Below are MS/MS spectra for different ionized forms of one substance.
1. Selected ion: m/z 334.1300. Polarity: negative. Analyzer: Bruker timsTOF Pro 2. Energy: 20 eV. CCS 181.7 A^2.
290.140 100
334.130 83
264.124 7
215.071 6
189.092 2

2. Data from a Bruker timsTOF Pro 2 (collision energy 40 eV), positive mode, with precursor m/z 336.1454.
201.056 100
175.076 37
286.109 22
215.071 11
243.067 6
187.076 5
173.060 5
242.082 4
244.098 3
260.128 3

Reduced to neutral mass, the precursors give 335.1373 from 334.1300 as [M-H]-; 335.1381 from 336.1454 as [M+H]+.
{"formula": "C17H21NO6", "fragments": "from the [M+H]+ precursor, 286.109 C16H16NO4+; 243.067 C14H11O4+; 215.071 C13H11O3+; 201.056 C12H9O3+; 175.076 C11H11O2+", "smiles": "COCCN1C(=O)CCC(C(=O)O)C1c1cccc2c1OCCO2", "name": "2-(2,3-dihydro-1,4-benzodioxin-5-yl)-1-(2-methoxyethyl)-6-oxopiperidine-3-carboxylic acid"}
